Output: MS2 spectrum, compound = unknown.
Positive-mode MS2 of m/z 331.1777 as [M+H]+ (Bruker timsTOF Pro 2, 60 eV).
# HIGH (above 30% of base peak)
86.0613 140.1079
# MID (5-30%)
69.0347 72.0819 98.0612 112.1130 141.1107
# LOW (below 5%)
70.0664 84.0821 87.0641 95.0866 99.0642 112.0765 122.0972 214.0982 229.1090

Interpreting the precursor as [M+H]+ gives M = 331.1777 - 1.0073, i.e. 330.1704 Da.
Considering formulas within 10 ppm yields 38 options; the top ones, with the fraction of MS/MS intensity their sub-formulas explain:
C14H23FN4O4 +0.3 ppm, 96%
C15H27N2O4P -1.3 ppm, 96%
C10H22N10OS +1.7 ppm, 96%
C16H27ClN2O3 -1.8 ppm, 96%
C17H22N4O3 +3.7 ppm, 96%
Fragments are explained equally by C17H22N4O3 and C14H23FN4O4; identified formula C17H22N4O3 (+3.7 ppm, RDBE 9).
Assign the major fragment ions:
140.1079 C8H14NO+, loss of C9H9N3O2
112.1130 C7H14N+, loss of C10H9N3O3
98.0612 C5H8NO+, loss of C12H15N3O2
86.0613 C4H8NO+, loss of C13H15N3O2
84.0821 C5H10N+, loss of C12H13N3O3
72.0819 C4H10N+, loss of C13H13N3O3; valine immonium
69.0347 C4H5O+, loss of C13H18N4O2
Bond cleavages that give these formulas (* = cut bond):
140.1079 *C(C(C)C)N1CCCC1=O
86.0613 *N1CCCC1=O
69.0347 *CCCC(*)=O
So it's Cc1ccc(-c2cc(NC(=O)C(C(C)C)N3CCCC3=O)[nH]n2)o1, which fits C17H22N4O3.
